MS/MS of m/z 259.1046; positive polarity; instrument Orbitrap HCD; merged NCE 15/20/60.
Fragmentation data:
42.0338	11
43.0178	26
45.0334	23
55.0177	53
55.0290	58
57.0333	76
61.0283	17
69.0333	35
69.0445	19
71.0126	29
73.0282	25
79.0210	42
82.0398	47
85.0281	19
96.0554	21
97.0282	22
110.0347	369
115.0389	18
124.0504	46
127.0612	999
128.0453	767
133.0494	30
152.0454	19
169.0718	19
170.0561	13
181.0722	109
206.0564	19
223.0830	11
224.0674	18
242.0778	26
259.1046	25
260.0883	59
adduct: [M+H]+
formula: C9H14N4O5
class: Nucleosides, nucleotides, and analogues > Imidazole ribonucleosides and ribonucleotides
name: Acadesine
smiles: NC(=O)c1ncn(C2OC(CO)C(O)C2O)c1N
reported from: Neurospora crassa
